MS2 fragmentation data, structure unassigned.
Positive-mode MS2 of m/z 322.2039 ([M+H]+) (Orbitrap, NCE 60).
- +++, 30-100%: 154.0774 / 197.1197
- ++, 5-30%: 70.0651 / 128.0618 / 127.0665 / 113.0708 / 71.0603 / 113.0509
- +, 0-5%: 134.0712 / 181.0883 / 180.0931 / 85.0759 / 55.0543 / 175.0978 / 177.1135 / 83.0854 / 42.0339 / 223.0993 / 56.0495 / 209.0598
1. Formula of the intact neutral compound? C16H24FN5O
2. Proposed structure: Cc1ncnc(N2CCN(C(=O)NC3CCCCC3)CC2)c1F
